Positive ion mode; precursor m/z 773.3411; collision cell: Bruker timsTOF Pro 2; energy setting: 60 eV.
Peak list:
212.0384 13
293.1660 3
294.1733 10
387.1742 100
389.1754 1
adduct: [2M+H]+
precursor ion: C42H53N4O6S2+
formula: C21H26N2O3S
groups: amide, aniline nitrogen, sulfonamide, benzene ring
smiles: CCS(=O)(=O)Nc1cccc(C(=O)N2CC(C(C)(C)C)c3ccccc32)c1
name: N-[3-(3-tert-butyl-2,3-dihydro-1H-indole-1-carbonyl)phenyl]ethane-1-sulfonamide
